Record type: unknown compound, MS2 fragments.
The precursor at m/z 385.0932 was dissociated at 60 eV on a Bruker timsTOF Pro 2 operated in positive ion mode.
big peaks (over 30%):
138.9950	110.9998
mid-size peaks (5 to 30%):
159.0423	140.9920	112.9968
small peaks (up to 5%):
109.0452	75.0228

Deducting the [M+H]+ adduct from the precursor gives 385.0932 - 1.0073 = 384.0859 Da.
Taking C18H16ClF3N2O2 from the 184 candidates at 10 ppm (+1.8 ppm error, RDBE 10).
Main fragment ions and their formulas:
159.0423 C8H6F3+, loss of C10H11ClN2O2
138.9950 C7H4ClO+, loss of C11H13F3N2O
75.0228 C6H3+, loss of C12H14ClF3N2O2
Structural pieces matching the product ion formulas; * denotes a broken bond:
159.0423 *Cc1cccc(C(F)(F)F)c1
138.9950 *C(=O)c1ccccc1Cl
Taken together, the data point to O=C(CCNC(=O)c1ccccc1Cl)NCc1cccc(C(F)(F)F)c1 (C18H16ClF3N2O2).
